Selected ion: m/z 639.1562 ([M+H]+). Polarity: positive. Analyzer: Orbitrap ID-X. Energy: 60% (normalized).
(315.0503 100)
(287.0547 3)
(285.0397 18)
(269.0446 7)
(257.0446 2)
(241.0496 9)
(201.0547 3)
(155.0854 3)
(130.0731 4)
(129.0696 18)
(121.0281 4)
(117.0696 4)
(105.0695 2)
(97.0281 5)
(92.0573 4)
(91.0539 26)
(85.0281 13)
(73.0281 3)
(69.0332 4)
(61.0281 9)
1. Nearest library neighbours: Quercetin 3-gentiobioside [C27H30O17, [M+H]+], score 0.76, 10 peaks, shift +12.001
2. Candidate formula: C28H30O17
3. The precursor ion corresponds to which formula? C28H31O17+
4. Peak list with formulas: 315.0503 C16H11O7+, 285.0397 C15H9O6+, 85.0281 C4H5O2+
5. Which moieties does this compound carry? phenol; alcohol; glycoside; benzene ring
6. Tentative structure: O1C(CO)C(O)C(O)C(O)C1OC1C(Oc2c(-c3ccc(O)cc3)oc3cc4c(c(O)c3c2=O)OCO4)OC(CO)C(O)C1O
